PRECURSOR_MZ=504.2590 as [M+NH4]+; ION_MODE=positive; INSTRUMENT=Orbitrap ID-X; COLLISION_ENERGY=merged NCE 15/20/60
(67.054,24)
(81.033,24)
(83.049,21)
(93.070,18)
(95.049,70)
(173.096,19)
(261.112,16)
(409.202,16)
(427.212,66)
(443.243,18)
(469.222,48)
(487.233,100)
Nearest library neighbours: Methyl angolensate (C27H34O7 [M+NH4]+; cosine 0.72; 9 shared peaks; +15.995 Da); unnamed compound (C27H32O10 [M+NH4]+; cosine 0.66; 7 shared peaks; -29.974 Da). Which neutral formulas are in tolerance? C27H34O8 (-0.4 ppm), C17H32F2N6O8 (+0.4 ppm), C20H34N6O6S (-1.8 ppm), C17H35ClF4N4O5 (+4.0 ppm); 111 CHNOPSFCl formulas within 5 ppm. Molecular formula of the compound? C27H34O8. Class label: Lipids and lipid-like molecules > Prenol lipids > Triterpenoids. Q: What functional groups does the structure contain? ester; lactone; ketone; alcohol; methoxy; furan. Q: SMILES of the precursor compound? C=C1C2CCC3(C)C(c4ccoc4)OC(=O)CC13OC1CC(=O)C(C)(C)C(C(O)C(=O)OC)C12C. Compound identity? Methyl 6-hydroxyangolensate.
